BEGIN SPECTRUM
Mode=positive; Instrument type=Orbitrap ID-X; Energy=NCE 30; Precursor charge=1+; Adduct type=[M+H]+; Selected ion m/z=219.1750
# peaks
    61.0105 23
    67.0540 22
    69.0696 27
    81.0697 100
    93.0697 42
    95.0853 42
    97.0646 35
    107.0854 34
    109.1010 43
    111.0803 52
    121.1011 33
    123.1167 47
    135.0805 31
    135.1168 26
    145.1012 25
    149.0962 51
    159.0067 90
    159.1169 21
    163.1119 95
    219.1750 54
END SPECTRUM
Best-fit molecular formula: C15H22O
Main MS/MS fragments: 163.1119 C11H15O+; 149.0962 C10H13O+; 123.1167 C9H15+; 111.0803 C7H11O+; 81.0697 C6H9+
DBE: 5
Chemotaxonomic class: Sesquiterpenoids
Natural-product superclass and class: Terpenoids / Sesquiterpenoids
SMILES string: C(=C)(C)C1CCC2=CC(=O)CC(C)C2(C)C1
Name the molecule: Nootkatone
Isolated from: Cyperus rotundus, Citrus maxima, Alpinia oxyphylla and others
